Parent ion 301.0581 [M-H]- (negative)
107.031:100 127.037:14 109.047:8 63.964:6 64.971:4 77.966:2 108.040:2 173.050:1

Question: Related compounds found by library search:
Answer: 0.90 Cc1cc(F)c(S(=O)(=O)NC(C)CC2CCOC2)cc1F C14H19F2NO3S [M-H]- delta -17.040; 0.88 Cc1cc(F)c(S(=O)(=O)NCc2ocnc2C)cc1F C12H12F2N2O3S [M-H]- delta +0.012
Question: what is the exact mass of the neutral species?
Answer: 302.0649
Question: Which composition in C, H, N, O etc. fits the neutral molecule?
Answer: C11H12F2N4O2S
Question: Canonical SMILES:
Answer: c1c(F)c(C)cc(S(=O)(=O)NCc2nncn2C)c1F
Question: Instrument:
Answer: Bruker timsTOF Pro 2
Question: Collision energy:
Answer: 60 eV
Question: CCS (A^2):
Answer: 163.7
